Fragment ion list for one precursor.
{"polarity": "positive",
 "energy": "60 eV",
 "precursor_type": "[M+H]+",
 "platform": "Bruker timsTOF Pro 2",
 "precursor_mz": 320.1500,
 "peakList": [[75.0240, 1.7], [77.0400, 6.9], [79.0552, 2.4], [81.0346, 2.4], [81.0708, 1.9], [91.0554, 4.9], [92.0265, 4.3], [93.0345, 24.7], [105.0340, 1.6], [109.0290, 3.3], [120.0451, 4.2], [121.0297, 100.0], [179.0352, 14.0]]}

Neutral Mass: 319.1420
Precursor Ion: C17H22NO5+
Formula: C17H21NO5
Rdbe: 8
Groups: carboxylic acid, amide, benzene ring
Name: 2-{4-[(2-cyclopropyl-3-methyloxolan-3-yl)carbamoyl]phenoxy}acetic acid
Smiles: CC1(NC(=O)c2ccc(OCC(=O)O)cc2)CCOC1C1CC1
